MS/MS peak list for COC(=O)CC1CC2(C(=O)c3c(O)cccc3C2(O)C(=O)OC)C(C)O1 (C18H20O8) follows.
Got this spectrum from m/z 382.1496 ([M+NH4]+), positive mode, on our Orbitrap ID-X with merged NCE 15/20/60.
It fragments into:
S (above 30% of base peak): [183.0446, 211.0396, 271.0605, 303.0866, 321.0971]
M (5-30%): [215.0709, 289.0711, 365.1229]
